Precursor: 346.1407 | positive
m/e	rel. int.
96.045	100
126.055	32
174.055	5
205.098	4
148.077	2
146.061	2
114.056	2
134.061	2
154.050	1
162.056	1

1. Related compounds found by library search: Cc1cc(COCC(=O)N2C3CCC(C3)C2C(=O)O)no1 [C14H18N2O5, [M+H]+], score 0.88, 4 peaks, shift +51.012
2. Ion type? [M+H]+
3. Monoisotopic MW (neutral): 345.1325
4. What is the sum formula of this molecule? C17H19N3O5
5. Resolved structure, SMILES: O=C(COCc1cc(C)on1)N1CC(C(=O)NC)Oc2ccccc21
6. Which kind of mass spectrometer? Bruker timsTOF Pro 2
7. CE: 40 eV
8. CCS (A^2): 175.4
